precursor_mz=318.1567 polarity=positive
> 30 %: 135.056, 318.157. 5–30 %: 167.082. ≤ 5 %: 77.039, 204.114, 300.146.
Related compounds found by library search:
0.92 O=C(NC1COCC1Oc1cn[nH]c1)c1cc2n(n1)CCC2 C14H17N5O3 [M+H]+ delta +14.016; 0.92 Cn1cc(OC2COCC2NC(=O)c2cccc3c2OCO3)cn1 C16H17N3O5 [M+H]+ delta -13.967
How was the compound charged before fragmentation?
[M+H]+
Formula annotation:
C15H19N5O3
Molecular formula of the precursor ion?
C15H20N5O3+
Connectivity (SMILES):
Cn1cc(OC2COCC2NC(=O)c2cc3n(n2)CCC3)cn1
MS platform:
Bruker timsTOF Pro 2
Energy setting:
20/40/60 eV combined
Collision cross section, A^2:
171.8
